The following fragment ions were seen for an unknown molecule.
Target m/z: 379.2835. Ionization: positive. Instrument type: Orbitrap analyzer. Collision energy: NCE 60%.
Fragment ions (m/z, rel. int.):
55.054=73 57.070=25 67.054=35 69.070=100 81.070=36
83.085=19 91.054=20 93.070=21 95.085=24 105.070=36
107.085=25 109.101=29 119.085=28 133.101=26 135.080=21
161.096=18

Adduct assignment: [M+H-H2O]+. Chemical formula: C23H40O5. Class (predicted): Prenol lipids / Diterpenoids. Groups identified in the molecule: carboxylic acid, alcohol. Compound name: Radiclonic acid. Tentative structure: CCC(C)CC(C)CC(CO)CC(C)C=C(C)C=C(CC(C)C(=O)O)C(=O)O.
